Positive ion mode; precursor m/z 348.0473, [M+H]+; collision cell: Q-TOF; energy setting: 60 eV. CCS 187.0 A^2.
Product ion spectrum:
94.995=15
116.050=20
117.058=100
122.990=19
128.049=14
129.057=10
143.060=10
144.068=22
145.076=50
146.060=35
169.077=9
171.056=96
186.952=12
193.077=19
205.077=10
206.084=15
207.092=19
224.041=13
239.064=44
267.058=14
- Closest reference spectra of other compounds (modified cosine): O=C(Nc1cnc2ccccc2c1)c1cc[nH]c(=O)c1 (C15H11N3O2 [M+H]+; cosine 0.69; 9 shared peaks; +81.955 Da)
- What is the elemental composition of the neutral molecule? C15H13N3O3S2
- Putative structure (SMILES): Cc1cc(S(N)(=O)=O)sc1C(=O)Nc1ccc2ncccc2c1
